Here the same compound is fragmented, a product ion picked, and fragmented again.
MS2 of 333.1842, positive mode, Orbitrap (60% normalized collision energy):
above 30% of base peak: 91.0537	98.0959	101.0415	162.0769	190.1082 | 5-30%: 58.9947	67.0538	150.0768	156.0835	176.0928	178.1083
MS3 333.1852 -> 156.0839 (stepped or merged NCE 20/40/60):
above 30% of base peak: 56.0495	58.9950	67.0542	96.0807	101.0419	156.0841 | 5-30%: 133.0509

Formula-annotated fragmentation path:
C16H25N6S+ -(C8H11N5)-> C8H14NS+
- So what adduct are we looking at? [M+H]+
- Elemental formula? C16H24N6S
- Enter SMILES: Cn1cnc2c(N3CCCN(C4CCSCC4)CC3)ncnc21
